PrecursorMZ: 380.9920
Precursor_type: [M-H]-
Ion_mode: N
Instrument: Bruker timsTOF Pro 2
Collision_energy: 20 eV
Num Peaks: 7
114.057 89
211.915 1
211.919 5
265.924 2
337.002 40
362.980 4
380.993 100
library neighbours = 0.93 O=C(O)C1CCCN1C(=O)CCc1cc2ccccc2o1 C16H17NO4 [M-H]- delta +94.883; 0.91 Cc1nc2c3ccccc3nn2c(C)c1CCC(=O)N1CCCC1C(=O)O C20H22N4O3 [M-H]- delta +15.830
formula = C15H15BrN2O3S
groups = carboxylic acid; amide; benzene ring; pyrrolidine; thiazole; aryl bromide
smiles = O=C(O)C1CCCN1C(=O)CCc1nc2cc(Br)ccc2s1
